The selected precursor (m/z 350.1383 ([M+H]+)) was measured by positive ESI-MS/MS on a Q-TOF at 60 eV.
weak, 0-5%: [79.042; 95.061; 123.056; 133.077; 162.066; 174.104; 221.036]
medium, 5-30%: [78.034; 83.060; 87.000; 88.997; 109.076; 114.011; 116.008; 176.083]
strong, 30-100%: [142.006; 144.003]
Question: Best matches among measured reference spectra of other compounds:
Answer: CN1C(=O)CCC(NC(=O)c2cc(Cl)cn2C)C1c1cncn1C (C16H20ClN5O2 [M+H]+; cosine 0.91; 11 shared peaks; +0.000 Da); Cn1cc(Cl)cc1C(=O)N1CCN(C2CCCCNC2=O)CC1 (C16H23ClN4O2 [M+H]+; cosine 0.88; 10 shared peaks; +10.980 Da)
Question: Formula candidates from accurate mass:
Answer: C19H21F2NOS (-0.5 ppm), C16H20ClN5O2 (+1.3 ppm), C22H20FNS (+2.8 ppm); 69 CHNOPSFCl formulas within 10 ppm
Question: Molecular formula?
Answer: C16H20ClN5O2
Question: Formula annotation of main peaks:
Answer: 142.006 C6H5ClNO+, 114.011 C5H5ClN+, 109.076 C6H9N2+, 83.060 C4H7N2+, 78.034 C5H4N+
Question: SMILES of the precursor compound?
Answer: CN1C(=O)CCC(NC(=O)c2cc(Cl)cn2C)C1c1nccn1C
